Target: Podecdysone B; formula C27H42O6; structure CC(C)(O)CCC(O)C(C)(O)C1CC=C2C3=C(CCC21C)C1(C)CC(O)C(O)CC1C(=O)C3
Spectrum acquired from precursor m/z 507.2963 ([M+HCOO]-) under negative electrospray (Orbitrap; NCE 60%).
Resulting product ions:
44.998,100 / 57.034,3 / 83.050,33 / 85.029,4 / 115.076,7 /
159.102,31 / 163.075,4 / 203.107,7 / 249.128,5 / 265.158,7 /
267.138,4 / 283.168,4 / 301.180,35
